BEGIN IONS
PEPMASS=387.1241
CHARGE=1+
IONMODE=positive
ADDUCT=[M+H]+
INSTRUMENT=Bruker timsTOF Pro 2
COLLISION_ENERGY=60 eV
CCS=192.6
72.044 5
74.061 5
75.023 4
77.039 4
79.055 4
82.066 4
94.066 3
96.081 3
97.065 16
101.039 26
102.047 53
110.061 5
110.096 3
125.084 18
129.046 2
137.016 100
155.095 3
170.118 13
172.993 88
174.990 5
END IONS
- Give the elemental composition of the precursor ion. C18H25Cl2N2O3+
- Annotate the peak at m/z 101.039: C8H5+
- Interpret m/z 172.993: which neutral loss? C10H18N2O3
- What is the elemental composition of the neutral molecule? C18H24Cl2N2O3
- Total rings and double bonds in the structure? 7
- Tentative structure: C1COCCC12CN(CC(=O)NC(C)c1ccc(Cl)c(Cl)c1)CCO2
